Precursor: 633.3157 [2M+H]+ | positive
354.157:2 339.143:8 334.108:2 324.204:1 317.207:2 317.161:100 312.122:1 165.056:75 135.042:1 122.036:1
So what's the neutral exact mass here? 316.1535. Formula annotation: C16H20N4O3. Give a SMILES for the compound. COc1cccc(C(=O)N2CCCCC2c2nc[nH]n2)c1OC. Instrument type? Bruker timsTOF Pro 2. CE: 20/40/60 eV combined. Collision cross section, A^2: 248.5.
